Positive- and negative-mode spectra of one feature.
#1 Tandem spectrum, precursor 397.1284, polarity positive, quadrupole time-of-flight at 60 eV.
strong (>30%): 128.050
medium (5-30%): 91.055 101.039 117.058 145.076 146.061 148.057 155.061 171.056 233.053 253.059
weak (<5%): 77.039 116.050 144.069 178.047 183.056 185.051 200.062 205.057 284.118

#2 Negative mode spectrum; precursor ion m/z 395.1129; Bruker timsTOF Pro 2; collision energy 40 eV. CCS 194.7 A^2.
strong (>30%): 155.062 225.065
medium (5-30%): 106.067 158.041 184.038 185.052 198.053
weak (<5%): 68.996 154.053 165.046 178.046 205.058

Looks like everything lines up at 396.1211 from 397.1284 as [M+H]+, 396.1202 from 395.1129 as [M-H]- neutral.
{"formula": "C21H15F3N4O", "fragments": "from the [M+H]+ precursor, 253.059 C12H8F3N2O+, 233.053 C12H7F2N2O+, 171.056 C10H7N2O+, 145.076 C9H9N2+, 128.050 C9H6N+", "smiles": "Cc1ccccc1-n1ncc(C(=O)Nc2ccc3ncccc3c2)c1C(F)(F)F", "name": "1-(2-methylphenyl)-N-(quinolin-6-yl)-5-(trifluoromethyl)-1H-pyrazole-4-carboxamide"}
